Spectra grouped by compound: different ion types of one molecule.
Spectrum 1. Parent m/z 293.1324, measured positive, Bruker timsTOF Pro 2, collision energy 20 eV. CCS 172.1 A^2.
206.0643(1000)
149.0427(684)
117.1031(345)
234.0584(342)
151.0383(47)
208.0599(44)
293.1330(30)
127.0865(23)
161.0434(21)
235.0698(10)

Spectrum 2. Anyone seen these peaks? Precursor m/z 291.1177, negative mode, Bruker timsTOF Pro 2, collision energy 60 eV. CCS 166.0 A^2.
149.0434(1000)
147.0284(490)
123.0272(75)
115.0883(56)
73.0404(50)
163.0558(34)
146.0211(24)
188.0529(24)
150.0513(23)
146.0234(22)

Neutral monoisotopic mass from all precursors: 292.1251 from 293.1324 as [M+H]+, 292.1250 from 291.1177 as [M-H]-.
Assigned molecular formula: C15H20N2O2S
Note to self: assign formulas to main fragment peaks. from the [M+H]+ precursor, 234.0584 C12H12NO2S+; 206.0643 C11H12NOS+; 149.0427 C9H9S+; 117.1031 C5H13N2O+
SMILES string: Cc1ccc2c(c1)SC(C(=O)NCC(=O)NC(C)C)C2
